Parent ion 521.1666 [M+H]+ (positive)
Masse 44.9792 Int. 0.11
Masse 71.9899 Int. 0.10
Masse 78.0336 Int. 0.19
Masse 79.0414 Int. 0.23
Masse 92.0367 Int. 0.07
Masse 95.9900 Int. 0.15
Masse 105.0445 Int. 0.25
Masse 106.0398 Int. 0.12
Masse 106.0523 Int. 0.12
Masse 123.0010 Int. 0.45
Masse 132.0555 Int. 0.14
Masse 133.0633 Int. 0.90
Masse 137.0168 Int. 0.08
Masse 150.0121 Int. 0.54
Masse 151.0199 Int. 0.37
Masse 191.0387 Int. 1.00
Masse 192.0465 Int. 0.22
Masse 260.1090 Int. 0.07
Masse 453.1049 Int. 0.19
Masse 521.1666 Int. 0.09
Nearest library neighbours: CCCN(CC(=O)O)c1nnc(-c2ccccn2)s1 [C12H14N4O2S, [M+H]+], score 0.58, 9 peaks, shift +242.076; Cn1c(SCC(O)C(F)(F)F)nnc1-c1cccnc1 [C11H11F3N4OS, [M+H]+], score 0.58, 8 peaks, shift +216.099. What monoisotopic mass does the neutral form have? 520.1603. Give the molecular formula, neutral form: C27H28N4O3S2. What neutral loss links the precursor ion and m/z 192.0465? C19H21O3S. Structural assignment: Cc1cc(OCc2nnc(SC3CCCC3)n2-c2cccnc2)ccc1-c1ccc(S(C)(=O)=O)cc1. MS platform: Orbitrap ID-X, MSn scans merged into one pseudo-MS2. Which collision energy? merged NCE 20/30/40/60.
